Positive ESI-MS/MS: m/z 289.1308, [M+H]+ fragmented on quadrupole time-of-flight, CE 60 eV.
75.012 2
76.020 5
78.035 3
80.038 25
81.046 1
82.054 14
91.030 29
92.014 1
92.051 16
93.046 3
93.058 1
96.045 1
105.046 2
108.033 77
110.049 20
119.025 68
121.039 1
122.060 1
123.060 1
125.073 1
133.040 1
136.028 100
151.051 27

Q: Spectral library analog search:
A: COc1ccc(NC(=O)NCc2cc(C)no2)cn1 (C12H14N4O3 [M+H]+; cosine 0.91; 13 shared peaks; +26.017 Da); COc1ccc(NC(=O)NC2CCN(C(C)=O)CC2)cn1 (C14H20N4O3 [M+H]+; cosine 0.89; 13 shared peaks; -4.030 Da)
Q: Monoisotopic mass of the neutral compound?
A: 288.1222
Q: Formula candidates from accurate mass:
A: C14H16N4O3 (+4.5 ppm), C9H22F2N4S2 (-6.5 ppm), C9H14F2N8O (-8.1 ppm); 29 CHNOPSFCl formulas within 10 ppm
Q: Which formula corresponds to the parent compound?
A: C14H16N4O3
Q: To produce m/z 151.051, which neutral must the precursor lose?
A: C7H10N2O
Q: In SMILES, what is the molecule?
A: COc1ccc(NC(=O)NCc2cccnc2OC)cn1
Q: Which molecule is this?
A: 3-(6-methoxypyridin-3-yl)-1-[(2-methoxypyridin-3-yl)methyl]urea
